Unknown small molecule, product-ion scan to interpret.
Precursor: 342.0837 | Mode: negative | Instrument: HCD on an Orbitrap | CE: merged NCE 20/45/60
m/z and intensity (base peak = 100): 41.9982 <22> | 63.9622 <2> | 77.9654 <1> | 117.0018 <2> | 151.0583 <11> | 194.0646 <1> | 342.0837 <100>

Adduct [M-H]- -> M = 342.0837 + 1.0073 = 343.0910 Da
Searched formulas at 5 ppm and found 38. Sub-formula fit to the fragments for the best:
C15H21NO4S2 -0.7 ppm, 100%
C13H15F2N5O2S -1.4 ppm, 100%
C9H22N5O3PS2 +2.4 ppm, 100%
Tied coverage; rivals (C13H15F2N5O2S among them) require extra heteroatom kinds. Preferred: C15H21NO4S2, -0.7 ppm, RDBE 6.
Sub-formulas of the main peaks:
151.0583 C9H11S-, loss of C6H9NO4S
41.9982 CNO-, loss of C14H20O3S2; cyanate
Record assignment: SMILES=CC1CCc2sc(C(=O)NS(=O)(=O)CC3CCCO3)cc2C1; formula=C15H21NO4S2
